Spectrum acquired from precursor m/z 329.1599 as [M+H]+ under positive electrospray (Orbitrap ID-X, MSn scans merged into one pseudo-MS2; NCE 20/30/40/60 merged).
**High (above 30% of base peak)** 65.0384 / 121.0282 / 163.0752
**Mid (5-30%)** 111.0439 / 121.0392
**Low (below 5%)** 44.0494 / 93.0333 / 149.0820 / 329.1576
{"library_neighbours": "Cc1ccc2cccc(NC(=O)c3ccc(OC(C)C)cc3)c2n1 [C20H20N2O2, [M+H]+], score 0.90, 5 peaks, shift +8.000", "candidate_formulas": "C14H24ClF3N2O (-0.9 ppm), C17H20N4O3 (-2.8 ppm), C11H25ClN4O5 (+3.9 ppm); 23 CHNOPSFCl formulas within 5 ppm", "formula": "C17H20N4O3", "precursor_ion": "C17H21N4O3+", "name": "N-{2-[(4-isopropoxybenzoyl)amino]ethyl}-2-pyrazinecarboxamide", "smiles": "CC(C)Oc1ccc(C(=O)NCCNC(=O)c2cnccn2)cc1"}
